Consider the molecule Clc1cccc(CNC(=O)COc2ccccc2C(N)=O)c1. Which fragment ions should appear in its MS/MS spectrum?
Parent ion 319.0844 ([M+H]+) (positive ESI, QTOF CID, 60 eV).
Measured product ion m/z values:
[
    89.039;28.9
    99.000;12.3
    125.016;100.0
]
